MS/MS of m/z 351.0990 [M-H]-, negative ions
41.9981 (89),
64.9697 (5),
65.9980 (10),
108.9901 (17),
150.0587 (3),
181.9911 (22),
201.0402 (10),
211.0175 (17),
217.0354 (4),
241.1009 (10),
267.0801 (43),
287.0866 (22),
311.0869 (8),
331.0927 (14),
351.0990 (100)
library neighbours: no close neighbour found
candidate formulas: C11H24Cl2F2N4S (-1.1 ppm), C14H19F3N2O3S (-1.6 ppm), C14H17ClF4N4 (-4.3 ppm), C14H16F4N2O4 (+4.7 ppm); 49 CHNOPSFCl formulas within 5 ppm
formula: C14H19F3N2O3S
fragments: 267.0801 C12H15N2O3S-, 181.9911 C7H4NO3S-, 41.9981 CNO-
smiles: c1(NC(=O)CC(F)(F)F)ccc(S(=O)(=O)N(C)CCCC)cc1
instrument: Orbitrap ID-X
collision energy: NCE 30%
